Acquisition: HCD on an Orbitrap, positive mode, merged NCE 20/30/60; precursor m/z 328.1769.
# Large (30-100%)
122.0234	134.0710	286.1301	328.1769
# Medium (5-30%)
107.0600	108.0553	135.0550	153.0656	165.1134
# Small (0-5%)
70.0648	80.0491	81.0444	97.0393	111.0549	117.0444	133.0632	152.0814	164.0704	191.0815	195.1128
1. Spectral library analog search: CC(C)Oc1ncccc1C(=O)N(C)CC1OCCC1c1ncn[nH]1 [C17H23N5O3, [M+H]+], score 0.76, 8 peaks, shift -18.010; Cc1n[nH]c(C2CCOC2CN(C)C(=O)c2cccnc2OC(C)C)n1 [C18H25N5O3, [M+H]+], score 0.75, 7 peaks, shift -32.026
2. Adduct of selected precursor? [M+H]+
3. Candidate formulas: C17H21N5O2 (+0.3 ppm), C14H30FNO2S2 (-1.8 ppm), C9H25N7O4S (+2.3 ppm); 14 CHNOPSFCl formulas within 5 ppm
4. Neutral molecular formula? C17H21N5O2
5. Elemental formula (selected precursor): C17H22N5O2+
6. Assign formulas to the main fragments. 286.1301 C14H16N5O2+; 134.0710 C7H8N3+; 122.0234 C6H4NO2+
7. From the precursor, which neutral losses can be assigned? C3H6 (propene) to 286.1301
8. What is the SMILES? CC(C)Oc1ccc(C(=O)N(C)C2CN(c3cnccn3)C2)cn1
